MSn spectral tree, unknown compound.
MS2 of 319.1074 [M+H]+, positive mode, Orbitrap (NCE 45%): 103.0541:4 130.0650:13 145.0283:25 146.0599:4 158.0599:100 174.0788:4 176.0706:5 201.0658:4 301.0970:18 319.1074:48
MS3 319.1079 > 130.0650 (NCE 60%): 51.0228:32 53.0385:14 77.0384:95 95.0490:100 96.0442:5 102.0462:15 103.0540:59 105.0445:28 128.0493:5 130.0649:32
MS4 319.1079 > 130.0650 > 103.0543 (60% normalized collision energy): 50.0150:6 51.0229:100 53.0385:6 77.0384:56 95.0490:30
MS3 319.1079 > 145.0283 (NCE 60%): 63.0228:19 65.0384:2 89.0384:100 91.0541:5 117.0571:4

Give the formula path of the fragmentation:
C19H15N2O3+ -(C10H7NO3)-> C9H8N+ -(CHN)-> C8H7+
C19H15N2O3+ -(C10H10N2O)-> C9H5O2+
FORMULA	C19H14N2O3
SMILES	C(=O)(NCc1cncc(-c2ccoc2)c1)c1cc2ccccc2o1
